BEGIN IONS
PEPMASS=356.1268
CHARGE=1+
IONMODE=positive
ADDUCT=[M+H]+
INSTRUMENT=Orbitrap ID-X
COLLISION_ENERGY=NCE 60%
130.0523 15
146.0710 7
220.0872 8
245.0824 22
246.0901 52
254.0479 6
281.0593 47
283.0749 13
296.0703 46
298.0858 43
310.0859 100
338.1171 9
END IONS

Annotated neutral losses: H2O (water) to 338.1171. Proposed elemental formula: C18H18ClN5O. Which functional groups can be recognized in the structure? alcohol, aniline nitrogen, benzene ring, pyridine, pyrimidine, aryl chloride. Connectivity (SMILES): OCCCNc1cc(-c2ccnc(Nc3cccc(Cl)c3)n2)ccn1.
